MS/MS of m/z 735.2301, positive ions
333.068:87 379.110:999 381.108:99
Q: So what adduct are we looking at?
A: [2M+Na]+
Q: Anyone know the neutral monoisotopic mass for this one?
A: 356.1195
Q: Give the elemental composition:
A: C19H20N2O3S
Q: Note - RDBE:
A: 11
Q: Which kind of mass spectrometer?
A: Bruker timsTOF Pro 2
Q: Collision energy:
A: 20/40/60 eV combined
Q: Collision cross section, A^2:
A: 257.9
